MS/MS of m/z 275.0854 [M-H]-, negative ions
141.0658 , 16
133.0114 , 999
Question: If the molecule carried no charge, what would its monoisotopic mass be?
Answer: 276.0932
Question: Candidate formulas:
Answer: C14H16N2O2S (-2.1 ppm), C6H18ClFN6OS (-3.1 ppm), C7H16N8S2 (-4.6 ppm); 37 CHNOPSFCl formulas within 10 ppm
Question: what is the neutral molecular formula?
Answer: C14H16N2O2S
Question: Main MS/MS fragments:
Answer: 133.0114 C8H5S-
Question: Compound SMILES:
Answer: O=C(N)C(C)(C)CNC(=O)c1cc2ccccc2s1
Question: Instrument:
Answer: Bruker timsTOF Pro 2
Question: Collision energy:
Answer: 40 eV
Question: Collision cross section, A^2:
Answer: 176.5
